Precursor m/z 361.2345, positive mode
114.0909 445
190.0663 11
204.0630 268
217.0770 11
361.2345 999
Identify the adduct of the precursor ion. [M+H]+. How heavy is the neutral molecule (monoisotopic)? 360.2274. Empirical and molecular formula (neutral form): C18H28N6O2. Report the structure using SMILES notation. Cn1cc(C(=O)Nc2cnn(CCN3CCOCC3)c2)c(C(C)(C)C)n1. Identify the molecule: 3-tert-butyl-1-methyl-N-{1-[2-(morpholin-4-yl)ethyl]-1H-pyrazol-4-yl}-1H-pyrazole-4-carboxamide. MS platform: Orbitrap ID-X. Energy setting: NCE 20%.
